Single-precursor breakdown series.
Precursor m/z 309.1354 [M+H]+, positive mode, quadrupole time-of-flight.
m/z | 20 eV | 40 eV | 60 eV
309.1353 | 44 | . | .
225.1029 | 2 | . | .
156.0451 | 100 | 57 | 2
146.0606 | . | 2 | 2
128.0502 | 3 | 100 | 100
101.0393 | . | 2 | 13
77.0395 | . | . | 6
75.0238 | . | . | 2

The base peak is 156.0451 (C10H6NO+) when the collision energy is low and 128.0502 (C9H6N+) when it is high.
FORMULA	C17H16N4O2
SMILES	Cc1nc(C2CCCN2C(=O)c2cncc3ccccc23)no1
